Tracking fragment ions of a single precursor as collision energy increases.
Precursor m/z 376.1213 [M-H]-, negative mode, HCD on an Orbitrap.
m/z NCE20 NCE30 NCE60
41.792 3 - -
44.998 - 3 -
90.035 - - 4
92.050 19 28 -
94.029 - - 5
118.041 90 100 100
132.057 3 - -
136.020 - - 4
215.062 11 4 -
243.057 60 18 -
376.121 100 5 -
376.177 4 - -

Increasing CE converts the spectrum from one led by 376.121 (C20H15FN5O2-) to one led by 118.041 (C6H4N3-).
Neutral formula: C20H16FN5O2
Enter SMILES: O=C(Cn1nnc2ccccc21)NCc1ccc(Oc2cccnc2)c(F)c1
